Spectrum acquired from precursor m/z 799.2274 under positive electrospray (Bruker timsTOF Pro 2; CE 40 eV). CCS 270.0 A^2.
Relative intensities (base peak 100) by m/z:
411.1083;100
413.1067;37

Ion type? [2M+Na]+
Formula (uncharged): C20H21ClN2O4
